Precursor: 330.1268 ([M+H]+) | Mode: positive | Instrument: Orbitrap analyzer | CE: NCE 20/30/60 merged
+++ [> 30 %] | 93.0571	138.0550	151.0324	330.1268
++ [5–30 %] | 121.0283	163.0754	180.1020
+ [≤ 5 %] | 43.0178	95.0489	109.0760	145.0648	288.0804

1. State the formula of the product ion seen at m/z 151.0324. C7H7N2S+
2. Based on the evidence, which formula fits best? C17H19N3O2S
3. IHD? 10
4. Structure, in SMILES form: CC(C)Oc1ccccc1C(=O)NC(=S)NCc1cccnc1
5. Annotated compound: N-(2-isopropoxybenzoyl)-N'-(3-pyridinylmethyl)thiourea
